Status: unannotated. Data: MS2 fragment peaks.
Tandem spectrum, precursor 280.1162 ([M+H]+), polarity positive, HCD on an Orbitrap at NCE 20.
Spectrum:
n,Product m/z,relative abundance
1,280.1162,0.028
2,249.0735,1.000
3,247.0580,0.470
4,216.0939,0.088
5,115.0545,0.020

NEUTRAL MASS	279.1082
FRAGMENTS	249.0735 C17H13S+, 247.0580 C17H11S+
NEUTRAL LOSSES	CH5N (methylamine) to 249.0735
FORMULA	C18H17NS
GROUPS	secondary amine; benzene ring
SMILES	CNCc1ccccc1Sc1cccc2ccccc12
NAME	IFN alpha-IFNAR-IN-1
